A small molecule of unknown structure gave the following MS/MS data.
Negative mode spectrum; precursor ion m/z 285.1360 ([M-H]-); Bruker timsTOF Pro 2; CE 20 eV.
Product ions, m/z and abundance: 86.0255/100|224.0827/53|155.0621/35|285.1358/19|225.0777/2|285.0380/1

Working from [M-H]-: M = 285.1360 + 1.0073 = 286.1433 Da.
Formula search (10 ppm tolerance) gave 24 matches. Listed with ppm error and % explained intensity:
C15H18N4O2 +1.1 ppm, 100%
C12H19FN4O3 -2.9 ppm, 99%
C13H23N2O3P -4.7 ppm, 82%
C14H23ClN2O2 -5.3 ppm, 82%
C8H23N4O5P +9.3 ppm, 82%
Fragment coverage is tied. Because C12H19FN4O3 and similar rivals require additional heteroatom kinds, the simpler C15H18N4O2 is chosen (+1.1 ppm; RDBE 9).
Interpreting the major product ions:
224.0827 C13H10N3O-, loss of C2H7NO
155.0621 C10H7N2-, loss of C5H10N2O2
86.0255 C3H4NO2-, loss of C12H13N3
Fragment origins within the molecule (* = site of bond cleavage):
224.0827 *C(=O)NC(C)c1ccc(-c2cncnc2)cc1
155.0621 *c1ccc(-c2cncnc2)cc1
86.0255 *C(=O)NCCO
Formula C15H18N4O2 - structure CC(NC(=O)NCCO)c1ccc(-c2cncnc2)cc1.
